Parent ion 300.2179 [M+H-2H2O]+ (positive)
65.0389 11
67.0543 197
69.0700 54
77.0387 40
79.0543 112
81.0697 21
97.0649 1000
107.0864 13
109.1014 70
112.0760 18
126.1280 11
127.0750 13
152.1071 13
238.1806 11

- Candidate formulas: C17H29N5O2 (-1.1 ppm), C16H33NO6 (+2.9 ppm), C15H34N3O3P (-6.0 ppm), C16H34ClN3O2 (-6.6 ppm); 9 CHNOPSFCl formulas within 10 ppm
- what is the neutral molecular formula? C17H29N5O2
- The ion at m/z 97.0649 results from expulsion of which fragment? C13H19N2
- Compound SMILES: CC1CC(CNC(=O)N2CCn3c(C(C)C)nnc3C2C)C(C)O1
- Instrument: Bruker timsTOF Pro 2
- Which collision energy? 40 eV
- CCS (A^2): 170.9
